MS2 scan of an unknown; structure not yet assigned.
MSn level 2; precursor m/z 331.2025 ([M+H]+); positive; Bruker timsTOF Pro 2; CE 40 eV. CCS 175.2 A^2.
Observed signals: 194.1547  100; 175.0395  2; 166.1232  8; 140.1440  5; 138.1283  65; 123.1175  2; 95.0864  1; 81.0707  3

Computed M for [M+H]+: 331.2025 - 1.0073 = 330.1952
Tolerance 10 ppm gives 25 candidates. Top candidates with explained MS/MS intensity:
C12H26N8OS +0.6 ppm, 97%
C16H27FN2O4 -0.8 ppm, 97%
C19H26N2O3 +2.7 ppm, 98%
C14H27ClN6O +5.3 ppm, 97%
We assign C19H26N2O3, which fits the MS/MS peaks best (+2.7 ppm; RDBE = 8).
Consistent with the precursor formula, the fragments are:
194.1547 C12H20NO+, loss of C7H7NO2
166.1232 C10H16NO+, loss of C9H11NO2
140.1440 C9H18N+, loss of C10H9NO3
138.1283 C9H16N+, loss of C10H11NO3
81.0707 C6H9+, loss of C13H18N2O3
The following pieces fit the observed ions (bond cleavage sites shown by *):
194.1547 *CCC(=O)N1CCC2(CCCC2)CC1
166.1232 *C(=O)N1CCC2(CCCC2)CC1
140.1440 *N1CCC2(CCCC2)CC1
138.1283 *N1CCC2(CCCC2)CC1
What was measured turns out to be c1(OCCC(=O)N2CCC3(CCCC3)CC2)cccc(C(N)=O)c1, i.e. C19H26N2O3.
